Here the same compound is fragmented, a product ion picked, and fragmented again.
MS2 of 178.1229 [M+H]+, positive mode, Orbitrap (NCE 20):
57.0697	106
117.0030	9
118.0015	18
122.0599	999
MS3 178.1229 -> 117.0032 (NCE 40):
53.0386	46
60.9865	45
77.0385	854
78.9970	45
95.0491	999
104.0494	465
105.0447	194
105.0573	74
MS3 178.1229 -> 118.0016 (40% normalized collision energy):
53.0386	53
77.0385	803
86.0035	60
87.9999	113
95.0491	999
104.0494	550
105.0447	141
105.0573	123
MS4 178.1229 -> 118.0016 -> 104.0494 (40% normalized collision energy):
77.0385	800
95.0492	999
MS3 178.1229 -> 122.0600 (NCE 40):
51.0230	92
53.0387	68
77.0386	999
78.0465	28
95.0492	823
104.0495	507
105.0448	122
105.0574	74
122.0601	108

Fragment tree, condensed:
C11H16NO+ -(C4H8)-> C7H8NO+
Which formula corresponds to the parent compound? C11H15NO
Any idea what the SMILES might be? CC(C)(C)[N+]([O-])=Cc1ccccc1
Name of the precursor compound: n-tert-butyl-alpha-phenylnitrone
